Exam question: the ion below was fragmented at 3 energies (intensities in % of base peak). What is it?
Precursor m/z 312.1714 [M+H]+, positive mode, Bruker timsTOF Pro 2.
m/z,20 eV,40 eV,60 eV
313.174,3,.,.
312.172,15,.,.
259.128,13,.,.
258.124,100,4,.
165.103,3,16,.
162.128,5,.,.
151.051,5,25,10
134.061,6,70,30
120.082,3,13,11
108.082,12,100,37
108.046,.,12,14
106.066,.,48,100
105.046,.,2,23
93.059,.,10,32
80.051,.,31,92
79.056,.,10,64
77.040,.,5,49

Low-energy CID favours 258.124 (C14H16N3O2+), whereas high-energy CID favours 106.066 (C7H8N+).
Question: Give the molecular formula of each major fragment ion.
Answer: 258.124 C14H16N3O2+; 165.103 C9H13N2O+; 151.051 C7H7N2O2+; 134.061 C8H8NO+; 120.082 C8H10N+; 108.082 C7H10N+; 108.046 C6H6NO+; 106.066 C7H8N+
Question: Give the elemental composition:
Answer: C18H21N3O2
Question: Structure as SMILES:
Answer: O=C(NCc1ccnc(OCC2CC2)c1)c1cccn1C1CC1
